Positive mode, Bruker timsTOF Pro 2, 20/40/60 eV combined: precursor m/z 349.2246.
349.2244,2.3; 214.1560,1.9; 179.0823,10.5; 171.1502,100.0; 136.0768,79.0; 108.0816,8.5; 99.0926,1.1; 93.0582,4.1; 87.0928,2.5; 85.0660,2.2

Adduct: [M+H]+
So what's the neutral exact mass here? 348.2161
What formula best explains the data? C18H28N4O3
Major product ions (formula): 179.0823 C9H11N2O2+, 171.1502 C9H19N2O+, 136.0768 C8H10NO+, 108.0816 C7H10N+, 93.0582 C6H7N+
In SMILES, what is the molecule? C1CN(CC2CCCO2)CCN1C(=O)NCc1c(C)cc(C)[nH]c1=O
Identity: N-[(4,6-dimethyl-2-oxo-1,2-dihydropyridin-3-yl)methyl]-4-[(oxolan-2-yl)methyl]piperazine-1-carboxamide
